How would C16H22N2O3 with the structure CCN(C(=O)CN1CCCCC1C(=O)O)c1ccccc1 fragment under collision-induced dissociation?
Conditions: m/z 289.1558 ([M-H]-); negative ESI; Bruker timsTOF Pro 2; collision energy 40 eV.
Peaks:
STRONG [> 30 %]: 118.066 [C8H8N-], 120.082 [C8H10N-], 140.071 [C7H10NO2-]
MEDIUM [5–30 %]: 92.051 [C6H6N-]
WEAK [≤ 5 %]: 104.050 [C7H6N-]
CCS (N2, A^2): 172.7
